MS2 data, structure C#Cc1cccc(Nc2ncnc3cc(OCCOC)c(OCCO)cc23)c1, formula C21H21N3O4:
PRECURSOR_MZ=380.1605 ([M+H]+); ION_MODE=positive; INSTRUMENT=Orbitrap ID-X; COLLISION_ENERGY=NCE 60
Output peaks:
**high [>30%]** 278.093 [C16H12N3O2+]
**mid [5-30%]** 276.077 [C16H10N3O2+]	250.097 [C15H12N3O+]	59.049 [C3H7O+]	248.082 [C15H10N3O+]
**low [<5%]** 161.034	277.085	206.060	260.082 [C16H10N3O+]	207.079	118.065 [C8H8N+]	205.076
